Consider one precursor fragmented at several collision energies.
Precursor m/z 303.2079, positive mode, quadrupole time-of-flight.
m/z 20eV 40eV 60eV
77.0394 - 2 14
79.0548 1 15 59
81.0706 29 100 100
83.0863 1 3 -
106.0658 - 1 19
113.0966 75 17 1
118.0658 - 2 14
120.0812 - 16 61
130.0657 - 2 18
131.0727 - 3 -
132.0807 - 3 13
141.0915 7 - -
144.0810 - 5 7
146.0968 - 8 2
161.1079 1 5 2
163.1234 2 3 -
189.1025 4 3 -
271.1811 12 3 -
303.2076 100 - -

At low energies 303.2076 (C18H27N2O2+) dominates the spectrum; 81.0706 (C6H9+) does so at high energies.
- Give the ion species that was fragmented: [M+H]+
- Identify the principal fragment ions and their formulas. 271.1811 C17H23N2O+, 132.0807 C9H10N+, 130.0657 C9H8N+, 120.0812 C8H10N+, 118.0658 C8H8N+, 113.0966 C7H13O+, 106.0658 C7H8N+, 81.0706 C6H9+
- Molecular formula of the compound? C18H26N2O2
- Structure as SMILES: COCC1(C(=O)N2CCC(c3ccncc3)CC2)CCCC1
- What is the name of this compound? 4-{1-[1-(methoxymethyl)cyclopentanecarbonyl]piperidin-4-yl}pyridine
